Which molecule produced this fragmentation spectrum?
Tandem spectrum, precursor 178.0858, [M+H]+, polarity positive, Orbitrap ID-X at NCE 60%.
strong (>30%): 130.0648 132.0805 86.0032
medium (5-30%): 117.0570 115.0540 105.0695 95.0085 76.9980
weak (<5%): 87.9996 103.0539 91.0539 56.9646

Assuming [M+H]+, subtracting the adduct gives 178.0858 - 1.0073 = 177.0785 Da for the neutral.
Only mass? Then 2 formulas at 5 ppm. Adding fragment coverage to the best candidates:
C5H12ClN5 +2.3 ppm, 0%
C10H11NO2 -2.6 ppm, 79%
Checked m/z 130.0648 again - fits C9H8N+ under C10H11NO2, nothing fits under C5H12ClN5.
Since C10H11NO2 explains more fragment intensity than any rival, it was chosen (-2.6 ppm, RDBE 6).
Assign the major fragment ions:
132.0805 C9H10N+, loss of formic acid (or H2O + CO) (CH2O2)
130.0648 C9H8N+, loss of CH4O2
117.0570 C8H7N+, loss of C2H5O2
115.0540 C9H7+, loss of CH5NO2
105.0695 C8H9+, loss of C2H3NO2
Product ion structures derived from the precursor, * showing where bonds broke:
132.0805 *C1Cc2ccccc2CN1
130.0648 *C1Cc2ccccc2CN1
117.0570 *Cc1ccccc1CN*
105.0695 *Cc1ccccc1C*
The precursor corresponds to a C10H11NO2 species with structure O=C(O)C1Cc2ccccc2CN1.
